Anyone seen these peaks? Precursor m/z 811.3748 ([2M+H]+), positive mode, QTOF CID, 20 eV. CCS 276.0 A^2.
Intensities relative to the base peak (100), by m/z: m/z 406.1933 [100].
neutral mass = 405.1853
formula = C24H24FN3O2
